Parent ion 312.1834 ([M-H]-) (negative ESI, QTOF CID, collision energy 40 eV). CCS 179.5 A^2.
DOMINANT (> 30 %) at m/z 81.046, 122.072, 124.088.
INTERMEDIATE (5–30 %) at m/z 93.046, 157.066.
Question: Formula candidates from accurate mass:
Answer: C17H23N5O (+1.3 ppm), C17H31NS2 (+2.8 ppm), C9H27N7O3S (+3.4 ppm), C12H23F4N5 (+5.5 ppm); 18 CHNOPSFCl formulas within 10 ppm
Question: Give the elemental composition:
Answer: C17H23N5O
Question: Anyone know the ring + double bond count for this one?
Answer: 9
Question: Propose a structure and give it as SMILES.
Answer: C(CC(=O)NC1CNCC1n1ccnn1)c1ccc(C)cc1C
